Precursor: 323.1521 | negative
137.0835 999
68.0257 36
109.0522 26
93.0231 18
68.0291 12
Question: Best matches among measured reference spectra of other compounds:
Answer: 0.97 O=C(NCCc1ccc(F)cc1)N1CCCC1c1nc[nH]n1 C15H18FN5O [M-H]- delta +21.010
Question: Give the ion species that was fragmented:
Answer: [M-H]-
Question: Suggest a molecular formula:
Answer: C18H20N4O2
Question: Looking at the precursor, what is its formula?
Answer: C18H19N4O2-
Question: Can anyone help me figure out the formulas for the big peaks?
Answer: 137.0835 C6H9N4-; 68.0257 C2H2N3-
Question: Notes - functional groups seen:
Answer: amide, benzene ring, pyrrolidine, furan
Question: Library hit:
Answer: 2-(6,7-dimethyl-1-benzofuran-3-yl)-1-[(2R)-2-(1H-1,2,4-triazol-3-yl)pyrrolidin-1-yl]ethan-1-one
Question: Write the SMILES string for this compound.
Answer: Cc1ccc2c(CC(=O)N3CCCC3c3nc[nH]n3)coc2c1C
Question: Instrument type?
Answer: Bruker timsTOF Pro 2
Question: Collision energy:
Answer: 40 eV
Question: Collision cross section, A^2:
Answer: 183.2
